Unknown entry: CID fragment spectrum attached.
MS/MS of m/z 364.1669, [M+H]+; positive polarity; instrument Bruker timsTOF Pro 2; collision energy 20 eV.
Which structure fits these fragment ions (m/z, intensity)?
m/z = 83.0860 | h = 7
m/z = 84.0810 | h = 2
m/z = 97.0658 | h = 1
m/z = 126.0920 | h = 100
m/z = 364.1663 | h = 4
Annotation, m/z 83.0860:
C6H11+
MolecularFormula:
C21H21N3O3
Degree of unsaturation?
13
Does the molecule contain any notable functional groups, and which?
amide, benzene ring, piperidine
Predicted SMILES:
CC1CCN(C(=O)c2nc(-c3cccc(Oc4ccccc4)c3)no2)CC1
